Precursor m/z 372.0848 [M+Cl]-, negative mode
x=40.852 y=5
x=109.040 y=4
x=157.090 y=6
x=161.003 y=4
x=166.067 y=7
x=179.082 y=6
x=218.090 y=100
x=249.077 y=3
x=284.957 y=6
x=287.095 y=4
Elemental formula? C15H14F3N5O. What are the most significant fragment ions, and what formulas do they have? 249.077 C14H9N4O-; 218.090 C9H11F3N3-; 109.040 C5H5N2O-. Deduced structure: N#Cc1c[nH]c(C(=O)N2CCCC(c3ncc(C(F)(F)F)[nH]3)C2)c1. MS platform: Bruker timsTOF Pro 2. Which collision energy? 40 eV. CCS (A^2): 276.4.
